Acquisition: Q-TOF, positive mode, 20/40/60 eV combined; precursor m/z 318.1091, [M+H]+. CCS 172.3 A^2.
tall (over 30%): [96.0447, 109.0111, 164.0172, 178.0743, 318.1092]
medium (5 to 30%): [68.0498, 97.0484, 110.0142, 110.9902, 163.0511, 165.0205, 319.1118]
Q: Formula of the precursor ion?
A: C15H16N3O5+
Q: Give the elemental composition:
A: C15H15N3O5
Q: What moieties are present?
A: methoxy; benzene ring
Q: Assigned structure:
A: COc1ccc(-c2noc(=O)n2Cc2cc(C)no2)cc1OC
